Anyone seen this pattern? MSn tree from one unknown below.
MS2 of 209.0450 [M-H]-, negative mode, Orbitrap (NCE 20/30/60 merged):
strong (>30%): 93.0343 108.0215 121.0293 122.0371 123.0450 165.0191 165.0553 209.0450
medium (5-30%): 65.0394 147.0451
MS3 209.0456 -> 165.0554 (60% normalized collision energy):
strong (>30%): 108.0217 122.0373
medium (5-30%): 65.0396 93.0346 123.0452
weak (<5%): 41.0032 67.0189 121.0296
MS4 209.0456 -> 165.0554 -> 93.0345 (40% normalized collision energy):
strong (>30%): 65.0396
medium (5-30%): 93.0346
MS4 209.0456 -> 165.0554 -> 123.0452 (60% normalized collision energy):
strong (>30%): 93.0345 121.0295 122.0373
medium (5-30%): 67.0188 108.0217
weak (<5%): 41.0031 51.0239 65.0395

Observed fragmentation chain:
C10H9O5- -(CO2)-> C9H9O3- -(C3H4O2)-> C6H5O-
C10H9O5- -(CO2)-> C9H9O3- -(C2H2O)-> C7H7O2-
Q: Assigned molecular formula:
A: C10H10O5
Q: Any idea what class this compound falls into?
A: Benzoic acids and derivatives
Q: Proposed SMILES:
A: c12c(O)ccc(O)c1C(=O)OC(C)C2O
Q: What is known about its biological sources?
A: Paraconiothyrium sporulosum
